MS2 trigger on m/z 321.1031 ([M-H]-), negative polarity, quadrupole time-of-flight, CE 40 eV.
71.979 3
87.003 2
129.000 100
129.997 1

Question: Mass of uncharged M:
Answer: 322.1100
Question: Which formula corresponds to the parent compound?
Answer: C14H18N4O3S
Question: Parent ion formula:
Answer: C14H17N4O3S-
Question: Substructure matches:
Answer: amide; thioether; benzene ring
Question: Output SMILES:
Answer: CCOc1cccc(CNC(=O)CSc2n[nH]c(=O)n2C)c1
